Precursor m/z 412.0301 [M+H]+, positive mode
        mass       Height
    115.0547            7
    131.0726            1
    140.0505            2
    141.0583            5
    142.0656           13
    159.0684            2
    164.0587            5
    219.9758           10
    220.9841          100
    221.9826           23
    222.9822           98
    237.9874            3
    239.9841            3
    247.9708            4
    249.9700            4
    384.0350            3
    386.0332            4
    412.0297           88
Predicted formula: C19H14BrN3O3
Peak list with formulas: 384.0350 C18H15BrN3O2+, 247.9708 C11H7BrNO+, 220.9841 C10H8BrN+, 219.9758 C10H7BrN+, 164.0587 C8H8N2O2+, 142.0656 C10H8N+, 141.0583 C10H7N+
Substructures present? amide, benzene ring, pyridine, aryl bromide
Proposed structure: Cc1cc(C(=O)Nc2ccc3c(c2)oc(=O)n3C)c2cc(Br)ccc2n1
Proper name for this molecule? 6-bromo-2-methyl-N-(3-methyl-2-oxo-2,3-dihydro-1,3-benzoxazol-6-yl)quinoline-4-carboxamide
Which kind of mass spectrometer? Bruker timsTOF Pro 2
Which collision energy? stepped 20/40/60 eV
CCS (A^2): 197.5
